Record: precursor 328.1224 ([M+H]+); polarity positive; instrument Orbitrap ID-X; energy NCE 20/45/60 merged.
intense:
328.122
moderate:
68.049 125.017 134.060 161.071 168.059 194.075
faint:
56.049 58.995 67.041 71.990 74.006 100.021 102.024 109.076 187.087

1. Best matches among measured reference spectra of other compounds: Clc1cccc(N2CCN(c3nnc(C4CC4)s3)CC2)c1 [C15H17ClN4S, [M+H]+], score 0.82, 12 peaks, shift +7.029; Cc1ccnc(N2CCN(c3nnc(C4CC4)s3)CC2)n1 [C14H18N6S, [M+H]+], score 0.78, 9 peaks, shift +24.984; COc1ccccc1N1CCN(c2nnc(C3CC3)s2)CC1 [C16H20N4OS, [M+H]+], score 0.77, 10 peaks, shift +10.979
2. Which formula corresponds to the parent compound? C16H17N5OS
3. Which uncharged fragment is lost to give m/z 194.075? C7H6N2O
4. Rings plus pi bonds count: 11
5. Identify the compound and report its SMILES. c1ccc2oc(N3CCN(c4nnc(C5CC5)s4)CC3)nc2c1
6. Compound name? 2-[4-(5-cyclopropyl-1,3,4-thiadiazol-2-yl)piperazin-1-yl]-1,3-benzoxazole
